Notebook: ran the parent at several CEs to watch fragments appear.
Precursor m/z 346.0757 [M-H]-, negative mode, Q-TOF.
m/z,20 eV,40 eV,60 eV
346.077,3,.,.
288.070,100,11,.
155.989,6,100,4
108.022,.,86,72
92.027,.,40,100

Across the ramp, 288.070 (C15H14NO3S-) is the base peak at the low end and 92.027 (C6H4O-) at the high end.
Can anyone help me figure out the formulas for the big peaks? 288.070 C15H14NO3S-, 155.989 C6H4O3S-, 92.027 C6H4O-. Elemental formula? C17H17NO5S. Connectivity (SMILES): Cc1cccc2c1CCN2S(=O)(=O)c1ccc(OCC(=O)O)cc1.
